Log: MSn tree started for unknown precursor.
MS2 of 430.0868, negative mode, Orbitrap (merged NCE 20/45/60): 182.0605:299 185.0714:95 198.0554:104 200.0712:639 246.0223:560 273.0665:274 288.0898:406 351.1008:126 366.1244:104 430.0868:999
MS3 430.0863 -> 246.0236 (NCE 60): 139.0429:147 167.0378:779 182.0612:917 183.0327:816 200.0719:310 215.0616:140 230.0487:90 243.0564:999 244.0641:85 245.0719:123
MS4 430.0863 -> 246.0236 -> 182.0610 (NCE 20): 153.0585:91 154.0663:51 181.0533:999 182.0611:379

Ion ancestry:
C23H16N3O4S- -(C11H8N2O)-> C12H8NO3S- -(O2S)-> C12H8NO-
In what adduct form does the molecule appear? [M-H]-
Which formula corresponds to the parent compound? C23H17N3O4S
Tentative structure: CN1C(=O)c2cccc3c(S(=O)(=O)Nc4ccc(Oc5ccncc5)cc4)ccc1c23
